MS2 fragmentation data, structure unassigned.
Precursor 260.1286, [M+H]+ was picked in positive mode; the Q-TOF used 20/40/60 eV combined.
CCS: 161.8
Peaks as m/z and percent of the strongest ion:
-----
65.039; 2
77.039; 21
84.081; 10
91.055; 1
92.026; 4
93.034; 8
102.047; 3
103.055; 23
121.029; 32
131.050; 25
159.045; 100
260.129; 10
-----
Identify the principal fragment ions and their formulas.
159.045 C10H7O2+; 131.050 C9H7O+; 121.029 C7H5O2+; 103.055 C8H7+; 93.034 C6H5O+; 92.026 C6H4O+; 84.081 C5H10N+; 77.039 C6H5+
Key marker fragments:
77.039 = phenyl
Deduce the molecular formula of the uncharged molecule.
C15H17NO3
functional_groups:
amide, alcohol, benzene ring, pyrrolidine, alkyne
Translate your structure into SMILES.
C#CCOc1ccc(C(=O)N2CCCC2CO)cc1
